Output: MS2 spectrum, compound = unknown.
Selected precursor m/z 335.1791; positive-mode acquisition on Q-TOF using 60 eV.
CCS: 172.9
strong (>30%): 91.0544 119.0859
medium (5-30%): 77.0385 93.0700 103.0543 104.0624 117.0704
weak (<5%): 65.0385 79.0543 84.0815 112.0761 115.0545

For [M+H]+ the neutral molecule weighs 335.1791 - 1.0073 = 334.1718.
Elemental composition C18H26N2O2S (+1.0 ppm, RDBE 7), picked from 39 formulas within 10 ppm.
How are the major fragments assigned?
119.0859 C9H11+, loss of C9H16N2O2S
117.0704 C9H9+, loss of C9H18N2O2S
104.0624 C8H8+, loss of C10H19N2O2S
103.0543 C8H7+, loss of C10H20N2O2S
91.0544 C7H7+, loss of C11H20N2O2S; benzyl/tropylium
Identification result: 1-(2-{[(2,5-dimethylphenyl)methyl]sulfanyl}propanoyl)piperidine-4-carboxamide (C18H26N2O2S) with SMILES Cc1ccc(C)c(CSC(C)C(=O)N2CCC(C(N)=O)CC2)c1.
